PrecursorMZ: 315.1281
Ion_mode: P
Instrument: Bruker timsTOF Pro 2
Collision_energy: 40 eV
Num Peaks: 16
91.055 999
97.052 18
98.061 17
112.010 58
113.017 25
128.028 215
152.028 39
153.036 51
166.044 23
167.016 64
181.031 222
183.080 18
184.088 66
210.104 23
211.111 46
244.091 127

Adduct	[M+H]+
Neutral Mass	314.1201
Precursor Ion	C16H19N4OS+
Diagnostic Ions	91.055 = benzyl/tropylium
Formula	C16H18N4OS
Groups	lactam, thioether, benzene ring
Smiles	CN1CCC(Nc2cncc(SCc3ccccc3)n2)C1=O
